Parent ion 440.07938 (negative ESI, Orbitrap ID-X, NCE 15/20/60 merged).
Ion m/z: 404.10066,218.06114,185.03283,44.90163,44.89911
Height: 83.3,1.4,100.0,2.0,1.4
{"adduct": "[M+Cl]-", "formula": "C20H15F4N3O2", "smiles": "CC(O)(Cn1ccc2cc(F)ccc21)C(=O)Nc1ccc(C#N)c(C(F)(F)F)c1", "name": "(R)-UT-155"}
